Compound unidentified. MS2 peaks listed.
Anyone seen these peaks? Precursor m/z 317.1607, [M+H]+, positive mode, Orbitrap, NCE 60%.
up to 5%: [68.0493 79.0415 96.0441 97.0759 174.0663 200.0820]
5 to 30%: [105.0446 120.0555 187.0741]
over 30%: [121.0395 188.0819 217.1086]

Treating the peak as [M+H]+ leaves a neutral of 317.1607 - 1.0073 = 316.1534 Da.
Against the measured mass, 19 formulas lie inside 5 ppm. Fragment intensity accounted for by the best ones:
C16H20N4O3 -0.4 ppm, 100%
C8H22ClFN8O2 -1.3 ppm, 69%
C12H24F3N2O2P +2.1 ppm, 73%
C9H26ClN6O2P -2.9 ppm, 67%
C9H17FN10O2 +4.5 ppm, 98%
Tie-break: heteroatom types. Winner C16H20N4O3 (-0.4 ppm, RDBE 9); runner-up C9H17FN10O2 needs more element kinds.
The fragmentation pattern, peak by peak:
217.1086 C11H13N4O+, loss of C5H8O2 (Boc group as isobutene + CO2)
188.0819 C10H10N3O+, loss of C6H11NO2
187.0741 C10H9N3O+, loss of C6H12NO2
174.0663 C9H8N3O+, loss of C7H13NO2
121.0395 C6H5N2O+, loss of C10H16N2O2
120.0555 C6H6N3+, loss of C10H15NO3
105.0446 C6H5N2+, loss of C10H16N2O3
Matched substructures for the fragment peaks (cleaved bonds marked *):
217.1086 *N1CC(Cc2nc(-c3ccncc3)no2)C1
174.0663 *C(*)Cc1nc(-c2ccncc2)no1
Assigned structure CC(C)(C)OC(=O)N1CC(Cc2nc(-c3ccncc3)no2)C1; molecular formula C16H20N4O3.
